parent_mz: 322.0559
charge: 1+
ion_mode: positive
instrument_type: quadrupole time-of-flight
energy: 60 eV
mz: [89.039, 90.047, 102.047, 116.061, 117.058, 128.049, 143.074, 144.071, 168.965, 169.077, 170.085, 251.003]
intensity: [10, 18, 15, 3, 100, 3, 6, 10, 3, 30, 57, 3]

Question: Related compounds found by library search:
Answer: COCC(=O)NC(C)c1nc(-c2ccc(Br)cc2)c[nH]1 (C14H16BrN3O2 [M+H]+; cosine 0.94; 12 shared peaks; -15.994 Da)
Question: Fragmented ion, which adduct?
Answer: [M+H]+
Question: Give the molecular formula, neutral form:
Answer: C14H16BrN3O
Question: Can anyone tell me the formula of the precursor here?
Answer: C14H17BrN3O+
Question: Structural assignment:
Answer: CCC(=O)NC(C)c1nc(-c2ccc(Br)cc2)c[nH]1
